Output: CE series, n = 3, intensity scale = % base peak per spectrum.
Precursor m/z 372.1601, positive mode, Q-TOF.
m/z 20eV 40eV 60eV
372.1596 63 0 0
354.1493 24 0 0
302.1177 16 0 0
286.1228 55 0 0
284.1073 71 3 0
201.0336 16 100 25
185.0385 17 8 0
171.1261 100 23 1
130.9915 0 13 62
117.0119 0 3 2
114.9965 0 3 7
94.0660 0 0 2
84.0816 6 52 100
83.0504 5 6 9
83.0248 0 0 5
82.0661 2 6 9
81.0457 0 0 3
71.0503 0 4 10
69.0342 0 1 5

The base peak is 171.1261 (C9H17NO2+) when the collision energy is low and 84.0816 (C5H10N+) when it is high.
adduct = [M+H]+
formula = C16H25N3O5S
name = 7,7-dimethyl-9-{[1-(oxolan-3-yl)-1H-pyrazol-4-yl]sulfonyl}-2,6-dioxa-9-azaspiro[4.5]decane
smiles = CC1(C)CN(S(=O)(=O)c2cnn(C3CCOC3)c2)CC2(CCOC2)O1
